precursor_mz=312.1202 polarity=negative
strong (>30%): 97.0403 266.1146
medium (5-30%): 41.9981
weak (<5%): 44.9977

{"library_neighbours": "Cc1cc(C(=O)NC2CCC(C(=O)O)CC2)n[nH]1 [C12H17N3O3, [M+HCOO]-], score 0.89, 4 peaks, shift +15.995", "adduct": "[M+HCOO]-", "candidate_formulas": "C12H17N3O4 (+0.3 ppm), C10H19F2N3OS (+1.2 ppm), C12H23ClFNS (-1.4 ppm), C7H18ClN7O2 (+3.5 ppm), C13H13N7 (-4.7 ppm); 6 CHNOPSFCl formulas within 5 ppm", "formula": "C12H17N3O4", "precursor_ion": "C13H18N3O6-", "fragments": "266.1146 C12H16N3O4-, 97.0403 C4H5N2O-, 41.9981 CNO-", "groups": "urea", "smiles": "Cc1cc(NC(=O)NCC2CC3COCC3O2)on1", "name": "rac-1-{[(3aR,6aR)-hexahydrofuro[2,3-c]furan-2-yl]methyl}-3-(3-methyl-1,2-oxazol-5-yl)urea", "instrument": "Orbitrap ID-X", "collision_energy": "stepped or merged NCE 15/20/60"}
